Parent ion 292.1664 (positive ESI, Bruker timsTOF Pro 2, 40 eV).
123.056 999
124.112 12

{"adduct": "[M+H]+", "formula": "C15H21N3O3", "fragments": "123.056 C6H7N2O+", "smiles": "Cc1nn(C)cc1C(=O)N1C(C(=O)O)CC2CCCCC21"}
